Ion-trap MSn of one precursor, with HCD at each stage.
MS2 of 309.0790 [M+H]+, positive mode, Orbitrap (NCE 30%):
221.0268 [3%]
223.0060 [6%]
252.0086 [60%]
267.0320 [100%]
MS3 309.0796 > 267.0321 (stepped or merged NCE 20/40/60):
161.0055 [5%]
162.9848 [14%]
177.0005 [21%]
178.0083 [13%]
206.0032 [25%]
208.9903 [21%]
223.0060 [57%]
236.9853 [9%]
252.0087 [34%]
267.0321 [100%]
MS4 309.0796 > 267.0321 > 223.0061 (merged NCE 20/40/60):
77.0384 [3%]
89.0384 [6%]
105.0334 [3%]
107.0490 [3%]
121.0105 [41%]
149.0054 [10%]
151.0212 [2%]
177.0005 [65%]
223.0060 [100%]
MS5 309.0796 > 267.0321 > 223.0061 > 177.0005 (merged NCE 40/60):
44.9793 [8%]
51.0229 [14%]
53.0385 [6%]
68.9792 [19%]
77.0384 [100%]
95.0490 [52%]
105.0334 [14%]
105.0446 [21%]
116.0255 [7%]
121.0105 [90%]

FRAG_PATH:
C15H17O5S+ -(C3H6)-> C12H11O5S+ -(C2H4O)-> C10H7O4S+ -(CH2O2)-> C9H5O2S+
1. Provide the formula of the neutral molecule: C15H16O5S
2. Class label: Isothiochromenes
3. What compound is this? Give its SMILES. COc1ccc2cc(C(=O)OC(C)C)sc(=O)c2c1OC
